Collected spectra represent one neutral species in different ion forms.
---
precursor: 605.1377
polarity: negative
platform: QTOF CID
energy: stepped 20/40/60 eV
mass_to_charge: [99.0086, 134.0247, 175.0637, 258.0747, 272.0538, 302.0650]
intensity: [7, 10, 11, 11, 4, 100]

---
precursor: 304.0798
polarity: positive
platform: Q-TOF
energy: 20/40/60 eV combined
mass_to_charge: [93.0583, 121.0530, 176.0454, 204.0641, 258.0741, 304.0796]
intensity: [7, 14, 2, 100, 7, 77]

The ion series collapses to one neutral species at 303.0725 from 605.1377 as [2M-H]-, 303.0725 from 304.0798 as [M+H]+.
FORMULA: C13H12F3NO4
FRAGMENTS: from the [2M-H]- precursor, 302.0650 C13H11F3NO4-; 258.0747 C12H11F3NO2-; 175.0637 C10H9NO2-; 134.0247 C7H4NO2-; 99.0086 C4H3O3-
SMILES: O=C(O)C1CC(=O)N(c2ccc(OCC(F)(F)F)cc2)C1
